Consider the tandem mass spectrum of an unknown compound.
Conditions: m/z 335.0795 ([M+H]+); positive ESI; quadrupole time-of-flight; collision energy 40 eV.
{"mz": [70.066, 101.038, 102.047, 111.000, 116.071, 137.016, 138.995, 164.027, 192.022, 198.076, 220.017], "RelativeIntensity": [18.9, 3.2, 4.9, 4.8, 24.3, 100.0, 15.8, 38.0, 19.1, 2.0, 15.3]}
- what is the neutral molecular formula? C16H15ClN2O4
- Proposed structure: c1cc(Cl)ccc1-c1nc(CC(=O)N2CCCC2C(=O)O)co1
